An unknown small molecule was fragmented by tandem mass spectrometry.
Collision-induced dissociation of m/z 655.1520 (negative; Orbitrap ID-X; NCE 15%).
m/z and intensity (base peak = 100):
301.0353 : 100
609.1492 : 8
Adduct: [M+HCOO]-
Neutral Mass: 610.1534
Precursor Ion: C28H31O18-
Fragments: 301.0353 C15H9O7-
Formula: C27H30O16
Rdbe: 13
Class: Phenylpropanoids and polyketides / Flavonoids
Np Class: Shikimates and Phenylpropanoids > Flavonoids
Groups: phenol; alcohol; glycoside; benzene ring
Smiles: CC1OC(Oc2cc(O)c3c(=O)c(O)c(-c4ccc(O)cc4)oc3c2O)C(O)C(OC2OC(CO)C(O)C(O)C2O)C1O
Name: Rhodiosin
